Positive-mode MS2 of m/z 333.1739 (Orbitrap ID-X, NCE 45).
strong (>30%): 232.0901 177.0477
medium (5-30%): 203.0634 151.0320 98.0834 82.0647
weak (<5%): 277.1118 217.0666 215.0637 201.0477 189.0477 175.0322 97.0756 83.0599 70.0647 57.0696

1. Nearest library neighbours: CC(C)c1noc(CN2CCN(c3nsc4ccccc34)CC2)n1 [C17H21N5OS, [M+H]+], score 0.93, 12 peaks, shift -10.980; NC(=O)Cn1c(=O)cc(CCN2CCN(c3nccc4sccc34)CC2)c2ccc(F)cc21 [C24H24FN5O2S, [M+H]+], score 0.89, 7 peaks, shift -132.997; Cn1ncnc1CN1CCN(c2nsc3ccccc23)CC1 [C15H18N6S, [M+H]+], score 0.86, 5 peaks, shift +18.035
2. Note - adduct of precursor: [M+H]+
3. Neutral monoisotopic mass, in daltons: 332.1671
4. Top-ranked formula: C17H24N4OS
5. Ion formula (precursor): C17H25N4OS+
6. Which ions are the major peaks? 232.0901 C12H14N3S+, 177.0477 C9H9N2S+, 82.0647 C5H8N+
7. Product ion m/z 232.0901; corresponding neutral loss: C5H11NO
8. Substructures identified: amide; tertiary amine; benzene ring; piperazine
9. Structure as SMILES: CC(C)(C)NC(=O)CN1CCN(c2nsc3ccccc23)CC1
10. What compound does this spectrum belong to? 2-[4-(1,2-benzothiazol-3-yl)piperazin-1-yl]-N-tert-butylacetamide
